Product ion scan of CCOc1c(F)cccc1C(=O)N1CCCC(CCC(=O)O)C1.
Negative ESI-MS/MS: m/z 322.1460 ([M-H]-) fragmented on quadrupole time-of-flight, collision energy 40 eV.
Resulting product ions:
mz,intensity
294.1200,5
276.1047,15
258.0934,18
250.1226,18
232.1144,12
222.0951,19
220.0780,47
156.1029,22
155.0158,6
154.0298,26
138.0921,12
111.0250,100
110.0174,17
95.0292,29
75.0235,8
